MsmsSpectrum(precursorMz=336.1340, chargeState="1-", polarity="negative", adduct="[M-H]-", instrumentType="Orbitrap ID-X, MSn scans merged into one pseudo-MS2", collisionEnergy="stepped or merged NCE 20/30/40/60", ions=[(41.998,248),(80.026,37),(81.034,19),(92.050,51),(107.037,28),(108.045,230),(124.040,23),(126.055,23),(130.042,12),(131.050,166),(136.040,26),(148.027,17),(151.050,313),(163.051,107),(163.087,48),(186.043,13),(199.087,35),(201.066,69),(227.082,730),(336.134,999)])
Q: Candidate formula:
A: C19H19N3O3
Q: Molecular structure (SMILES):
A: Cc1ccc(-c2nc(CCNC(=O)c3ccc(=O)n(C)c3)co2)cc1
